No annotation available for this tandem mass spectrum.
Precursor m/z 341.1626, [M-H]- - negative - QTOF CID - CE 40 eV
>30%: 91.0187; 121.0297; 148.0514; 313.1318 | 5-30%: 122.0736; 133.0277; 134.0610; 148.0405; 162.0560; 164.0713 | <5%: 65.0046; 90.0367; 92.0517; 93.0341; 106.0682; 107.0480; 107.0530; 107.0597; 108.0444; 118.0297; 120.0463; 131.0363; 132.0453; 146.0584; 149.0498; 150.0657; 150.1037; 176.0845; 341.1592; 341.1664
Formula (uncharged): C18H22N4O3
Compound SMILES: CN(Cc1ccc2c(c1)OCO2)C(=O)Nc1cc(C2CCC2)nn1C
Identified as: 3-[(1,3-dioxaindan-5-yl)methyl]-1-(3-cyclobutyl-1-methyl-1H-pyrazol-5-yl)-3-methylurea
